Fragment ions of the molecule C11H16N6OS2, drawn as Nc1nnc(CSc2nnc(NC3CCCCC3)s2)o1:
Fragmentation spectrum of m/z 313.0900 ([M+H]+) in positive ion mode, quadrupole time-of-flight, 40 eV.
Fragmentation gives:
abundant [above 30% of base peak]: 216.0629 / 133.9844. less abundant [5-30%]: 99.9967 / 98.0351 / 83.0863. low abundance [below 5%]: 254.0670 / 171.9883 / 144.9767 / 75.0019.
Ion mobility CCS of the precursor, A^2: 174.9
